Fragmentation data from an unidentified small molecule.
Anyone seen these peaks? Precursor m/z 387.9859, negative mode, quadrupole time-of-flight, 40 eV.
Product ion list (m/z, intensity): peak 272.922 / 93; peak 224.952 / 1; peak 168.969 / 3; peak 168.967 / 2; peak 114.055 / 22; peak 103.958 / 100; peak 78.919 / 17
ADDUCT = [M-H]-
NEUTRAL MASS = 388.9933
PRECURSOR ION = C14H15BrNO5S-
FRAGMENTS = 272.922 C9H6BrO3S-, 114.055 C5H8NO2-, 103.958 C2O3S-, 78.919 Br-
DIAGNOSTIC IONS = 78.919 = bromide
FORMULA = C14H16BrNO5S
RDBE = 7
GROUPS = carboxylic acid, amide, benzene ring, pyrrolidine, aryl bromide
SMILES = C(c1ccc(Br)cc1)S(=O)(=O)CC(=O)N1CCCC1C(=O)O
